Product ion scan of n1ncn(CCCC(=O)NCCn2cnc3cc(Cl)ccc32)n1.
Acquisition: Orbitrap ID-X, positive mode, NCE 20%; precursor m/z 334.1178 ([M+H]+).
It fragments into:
```text
1) mz[84.081]=3
2) mz[86.060]=3
3) mz[112.075]=71
4) mz[137.071]=7
5) mz[139.086]=3
6) mz[153.021]=17
7) mz[154.097]=100
8) mz[182.104]=10
9) mz[264.090]=12
10) mz[306.112]=43
11) mz[334.118]=42
```
